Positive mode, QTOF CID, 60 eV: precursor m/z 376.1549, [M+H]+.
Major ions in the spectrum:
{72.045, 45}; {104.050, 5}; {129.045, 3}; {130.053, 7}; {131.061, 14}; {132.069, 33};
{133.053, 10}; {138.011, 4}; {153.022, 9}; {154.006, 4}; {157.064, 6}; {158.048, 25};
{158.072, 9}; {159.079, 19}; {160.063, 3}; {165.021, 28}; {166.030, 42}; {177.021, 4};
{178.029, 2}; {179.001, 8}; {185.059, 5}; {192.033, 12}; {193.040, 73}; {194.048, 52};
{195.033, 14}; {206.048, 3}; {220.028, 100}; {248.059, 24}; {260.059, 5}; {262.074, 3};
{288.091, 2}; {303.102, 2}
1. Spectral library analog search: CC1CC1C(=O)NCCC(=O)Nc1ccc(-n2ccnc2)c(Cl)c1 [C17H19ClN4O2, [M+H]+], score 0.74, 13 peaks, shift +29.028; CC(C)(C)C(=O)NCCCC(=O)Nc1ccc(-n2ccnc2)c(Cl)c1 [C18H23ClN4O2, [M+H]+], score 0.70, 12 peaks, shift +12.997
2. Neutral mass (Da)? 375.1462
3. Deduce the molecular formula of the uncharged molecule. C18H22ClN5O2
4. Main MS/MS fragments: 260.059 C13H11ClN3O+; 248.059 C12H11ClN3O+; 220.028 C10H7ClN3O+; 194.048 C9H9ClN3+; 193.040 C12H5N2O+; 192.033 C9H7ClN3+; 158.072 C9H8N3+; 72.045 C3H6NO+
5. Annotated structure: CN(C)C(=O)N1CCC(C(=O)Nc2ccc(-n3ccnc3)c(Cl)c2)CC1
